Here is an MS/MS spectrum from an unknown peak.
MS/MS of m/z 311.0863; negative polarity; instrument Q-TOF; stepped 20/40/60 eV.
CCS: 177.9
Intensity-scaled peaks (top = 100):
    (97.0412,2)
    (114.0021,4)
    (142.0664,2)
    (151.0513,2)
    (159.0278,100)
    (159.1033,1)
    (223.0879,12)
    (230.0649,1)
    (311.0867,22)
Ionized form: [M-H]-
Annotate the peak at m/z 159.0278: C10H7S-
Neutral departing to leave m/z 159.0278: C7H8N2O2
Top-ranked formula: C17H16N2O2S
Structure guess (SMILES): Cc1cc(NC(=O)C(C)Sc2ccc3ccccc3c2)on1
Structure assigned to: N-(3-methyl-1,2-oxazol-5-yl)-2-(naphthalen-2-ylsulfanyl)propanamide
